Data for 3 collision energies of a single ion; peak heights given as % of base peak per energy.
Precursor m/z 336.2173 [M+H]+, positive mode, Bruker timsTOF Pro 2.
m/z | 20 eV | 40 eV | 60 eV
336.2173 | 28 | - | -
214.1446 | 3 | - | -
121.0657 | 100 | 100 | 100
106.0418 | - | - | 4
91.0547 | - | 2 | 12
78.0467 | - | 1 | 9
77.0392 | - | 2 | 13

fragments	121.0657 C8H9O+; 91.0547 C7H7+; 77.0392 C6H5+
formula	C19H29NO4
name	1-[(4-methoxyphenyl)methoxy]-3-(octahydro-2H-1,4-benzoxazin-4-yl)propan-2-ol
smiles	COc1ccc(COCC(O)CN2CCOC3CCCCC32)cc1
